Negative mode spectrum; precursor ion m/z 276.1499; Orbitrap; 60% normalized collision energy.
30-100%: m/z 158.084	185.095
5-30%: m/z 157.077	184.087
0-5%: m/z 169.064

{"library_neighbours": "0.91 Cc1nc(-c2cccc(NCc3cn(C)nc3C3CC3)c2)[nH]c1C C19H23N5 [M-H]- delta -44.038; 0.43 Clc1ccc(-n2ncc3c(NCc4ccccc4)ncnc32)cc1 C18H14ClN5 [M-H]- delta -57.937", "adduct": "[M-H]-", "candidate_formulas": "C10H23N5O2S (-0.3 ppm), C8H17F2N9 (-1.2 ppm), C10H20F5N3 (-2.0 ppm), C18H19N3 (-2.6 ppm)", "formula": "C18H19N3", "smiles": "Cc1nc(-c2cccc(NCc3ccccc3)c2)[nH]c1C"}
